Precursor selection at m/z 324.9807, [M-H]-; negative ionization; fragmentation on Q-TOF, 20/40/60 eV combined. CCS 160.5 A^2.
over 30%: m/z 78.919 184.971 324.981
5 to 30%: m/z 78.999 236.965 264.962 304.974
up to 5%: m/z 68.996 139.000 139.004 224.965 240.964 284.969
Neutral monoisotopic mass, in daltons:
325.9878
Which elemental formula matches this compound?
C10H10BrF3N2O2
What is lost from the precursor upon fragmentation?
FH (hydrogen fluoride) to 304.974
Candidate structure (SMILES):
Cc1nc(NC(=O)COCC(F)(F)F)ccc1Br
Known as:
N-(5-bromo-6-methylpyridin-2-yl)-2-(2,2,2-trifluoroethoxy)acetamide
